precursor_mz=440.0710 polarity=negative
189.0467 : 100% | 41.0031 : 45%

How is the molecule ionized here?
[M-H]-
Which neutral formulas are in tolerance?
C16H16F5N3O4S (+0.2 ppm), C16H14ClF6N5O (-1.9 ppm), C19H15F4N3O3S (+2.8 ppm); 149 CHNOPSFCl formulas within 5 ppm
Elemental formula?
C19H15F4N3O3S
Fragmentation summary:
189.0467 C10H6FN2O-; 41.0031 C2HO-
Contained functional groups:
sulfonamide, benzene ring, trifluoromethyl, aryl fluoride
2D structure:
O=S(=O)(NCCOc1ccc(-c2ccc(F)cc2)nn1)c1ccccc1C(F)(F)F
Instrument:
Orbitrap ID-X, MSn scans merged into one pseudo-MS2
Which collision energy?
NCE 15/20/40/60 merged
